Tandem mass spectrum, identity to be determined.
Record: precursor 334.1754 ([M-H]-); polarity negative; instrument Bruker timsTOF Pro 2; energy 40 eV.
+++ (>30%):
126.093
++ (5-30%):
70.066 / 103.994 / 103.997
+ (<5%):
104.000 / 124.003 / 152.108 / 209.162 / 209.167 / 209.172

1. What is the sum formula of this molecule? C15H24F3N3O2
2. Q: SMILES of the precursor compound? C(NC(=O)N1CCCN(C(=O)CC2CCCC2)CC1)C(F)(F)F
